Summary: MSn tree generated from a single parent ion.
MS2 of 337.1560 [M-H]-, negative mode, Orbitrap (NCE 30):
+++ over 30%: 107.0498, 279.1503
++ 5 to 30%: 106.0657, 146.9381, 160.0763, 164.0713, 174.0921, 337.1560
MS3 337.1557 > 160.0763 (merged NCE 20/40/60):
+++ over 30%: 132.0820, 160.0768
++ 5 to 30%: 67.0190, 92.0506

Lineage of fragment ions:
C20H21N2O3- -(C10H11NO2)-> C10H10NO-
Formula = C20H22N2O3
Smiles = Cc1ccccc1OCC(=O)NCC1CC(=O)N(c2ccccc2)C1
